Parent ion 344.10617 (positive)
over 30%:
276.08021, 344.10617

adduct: [M+H]+
neutral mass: 343.0991
formula: C17H17N3O3S
smiles: c1cc(-c2nc(NC(=O)C3CC3)sc2C)cc2c1OCC(=O)N2C
instrument: Orbitrap ID-X
collision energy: NCE 20
